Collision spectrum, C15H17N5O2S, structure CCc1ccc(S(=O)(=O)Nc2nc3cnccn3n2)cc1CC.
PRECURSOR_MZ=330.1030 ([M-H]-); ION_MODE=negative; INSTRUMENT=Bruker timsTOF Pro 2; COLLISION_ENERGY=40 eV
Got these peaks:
{63.9632, 2.0} [O2S-]  {119.0364, 2.9} [C5H3N4-]  {133.0390, 4.8}  {133.1020, 19.7} [C10H13-]  {134.0468, 5.4} [C5H4N5-]  {149.0972, 5.5}  {197.0643, 100.0} [C10H13O2S-]  {237.0712, 5.1}  {287.0495, 4.2} [C12H9N5O2S-]  {314.0723, 26.2} [C14H12N5O2S-]  {330.1040, 38.3} [C15H16N5O2S-]
CCS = 180.3
